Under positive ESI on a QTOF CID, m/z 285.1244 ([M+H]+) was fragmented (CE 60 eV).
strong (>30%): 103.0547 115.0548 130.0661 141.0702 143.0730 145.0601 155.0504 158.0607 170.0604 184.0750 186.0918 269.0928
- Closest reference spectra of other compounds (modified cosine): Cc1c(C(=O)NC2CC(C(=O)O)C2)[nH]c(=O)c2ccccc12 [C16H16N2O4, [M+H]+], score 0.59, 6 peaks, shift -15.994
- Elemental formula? C16H16N2O3
- Which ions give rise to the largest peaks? 269.0928 C15H13N2O3+, 141.0702 C11H9+, 115.0548 C9H7+, 103.0547 C8H7+
- Which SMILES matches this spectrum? COc1c[nH]c(C=Cc2ccc3c(c2)CC(C)O3)nc1=O
- Record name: 5-methoxy-2-[2-(2-methyl-2,3-dihydro-1-benzofuran-5-yl)ethenyl]-1,4-dihydropyrimidin-4-one
